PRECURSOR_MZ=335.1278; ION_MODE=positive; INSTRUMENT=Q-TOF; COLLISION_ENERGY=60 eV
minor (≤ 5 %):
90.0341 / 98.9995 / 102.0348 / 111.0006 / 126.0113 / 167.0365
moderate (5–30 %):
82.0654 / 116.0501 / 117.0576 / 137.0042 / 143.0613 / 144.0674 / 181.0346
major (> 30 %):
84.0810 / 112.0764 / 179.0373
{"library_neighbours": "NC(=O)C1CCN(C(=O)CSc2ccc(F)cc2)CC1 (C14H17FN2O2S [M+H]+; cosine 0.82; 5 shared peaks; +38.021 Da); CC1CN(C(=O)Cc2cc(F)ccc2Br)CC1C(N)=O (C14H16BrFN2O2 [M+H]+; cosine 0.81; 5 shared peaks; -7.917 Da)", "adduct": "[M+H]+", "candidate_formulas": "C13H22N2O6S (+2.0 ppm), C16H19ClN4O2 (+2.6 ppm), C12H17F3N6S (+5.3 ppm), C8H20F2N6O4S (-8.9 ppm); 76 CHNOPSFCl formulas within 10 ppm", "formula": "C16H19ClN4O2", "fragments": "179.0373 C9H8ClN2+, 116.0501 C8H6N+, 112.0764 C6H10NO+, 84.0810 C5H10N+, 82.0654 C5H8N+", "diagnostic_ions": "84.0810 = tetrahydropyridinium (piperidine type)", "smiles": "Cn1c(CNC(=O)C2CCCC(=O)N2C)nc2cccc(Cl)c21"}
